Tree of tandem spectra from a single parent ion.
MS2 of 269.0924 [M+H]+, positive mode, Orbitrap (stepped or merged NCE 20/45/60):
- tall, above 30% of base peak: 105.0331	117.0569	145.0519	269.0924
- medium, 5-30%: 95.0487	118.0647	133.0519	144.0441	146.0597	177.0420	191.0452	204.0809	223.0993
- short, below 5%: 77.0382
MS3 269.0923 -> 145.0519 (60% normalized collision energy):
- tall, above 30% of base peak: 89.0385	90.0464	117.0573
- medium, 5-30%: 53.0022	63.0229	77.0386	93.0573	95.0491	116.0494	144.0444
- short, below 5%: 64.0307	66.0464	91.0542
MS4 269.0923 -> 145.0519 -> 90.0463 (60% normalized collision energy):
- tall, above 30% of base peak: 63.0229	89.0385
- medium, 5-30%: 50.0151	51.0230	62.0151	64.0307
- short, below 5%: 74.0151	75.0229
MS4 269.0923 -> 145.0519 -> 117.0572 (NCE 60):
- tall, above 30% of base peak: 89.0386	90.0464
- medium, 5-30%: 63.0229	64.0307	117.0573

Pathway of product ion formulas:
C15H13N2O3+ -(C6H6NO2)-> C9H7NO+ -(C2HNO)-> C7H6+
C15H13N2O3+ -(C6H6NO2)-> C9H7NO+ -(CO)-> C8H7N+
- Formula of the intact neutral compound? C15H12N2O3
- SMILES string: O=C(C=CNc1cccc([N+](=O)[O-])c1)c1ccccc1
